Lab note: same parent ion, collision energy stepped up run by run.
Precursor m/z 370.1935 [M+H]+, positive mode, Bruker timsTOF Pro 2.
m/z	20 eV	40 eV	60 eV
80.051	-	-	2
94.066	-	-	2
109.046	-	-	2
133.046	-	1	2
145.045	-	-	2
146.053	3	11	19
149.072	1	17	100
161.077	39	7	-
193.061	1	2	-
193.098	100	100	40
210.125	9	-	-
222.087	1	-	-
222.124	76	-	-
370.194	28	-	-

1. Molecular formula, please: C21H24FN3O2
2. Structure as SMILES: CC1Cc2c(C(=O)N3CC=C(c4ccccc4F)CC3)nn(C)c2C(C)O1
